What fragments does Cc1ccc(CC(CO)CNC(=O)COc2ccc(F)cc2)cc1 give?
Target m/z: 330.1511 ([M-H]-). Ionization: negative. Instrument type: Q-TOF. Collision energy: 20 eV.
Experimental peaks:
272.146 ... 100% / 111.025 ... 26% / 75.010 ... 22% / 147.081 ... 13% / 110.040 ... 11% / 159.084 ... 2%
CCS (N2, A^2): 183.6
